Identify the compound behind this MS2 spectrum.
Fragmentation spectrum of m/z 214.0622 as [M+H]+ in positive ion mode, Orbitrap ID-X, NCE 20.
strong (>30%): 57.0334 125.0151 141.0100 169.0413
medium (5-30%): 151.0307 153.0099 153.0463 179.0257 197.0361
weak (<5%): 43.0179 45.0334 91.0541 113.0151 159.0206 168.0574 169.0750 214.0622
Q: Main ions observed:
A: 197.0361 C10H10ClO2+; 179.0257 C10H8ClO+; 169.0413 C9H10ClO+; 153.0463 C9H10Cl+; 151.0307 C9H8Cl+; 141.0100 C7H6ClO+; 125.0151 C7H6Cl+; 57.0334 C3H5O+
Q: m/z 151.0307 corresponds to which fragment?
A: C9H8Cl+
Q: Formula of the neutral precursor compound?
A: C10H12ClNO2
Q: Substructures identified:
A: carboxylic acid, primary amine, benzene ring, aryl chloride
Q: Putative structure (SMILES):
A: C(C)C(N)(C(=O)O)c1cccc(Cl)c1
Q: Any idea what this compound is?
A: 2-amino-2-(3-chlorophenyl)butanoic acid
